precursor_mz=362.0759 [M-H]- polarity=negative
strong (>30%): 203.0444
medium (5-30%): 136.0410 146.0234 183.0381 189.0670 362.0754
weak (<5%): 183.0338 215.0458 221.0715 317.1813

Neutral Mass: 363.0831
Formula: C17H12F3N3O3
Precursor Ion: C17H11F3N3O3-
Fragments: 203.0444 C8H6F3N2O-; 189.0670 C10H9N2O2-; 183.0381 C8H5F2N2O-
Smiles: O=C(Cc1noc2ccccc12)NCC(=O)Nc1ccc(F)c(F)c1F
Instrument: Bruker timsTOF Pro 2
Collision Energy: 20 eV
Ccs: 185.2
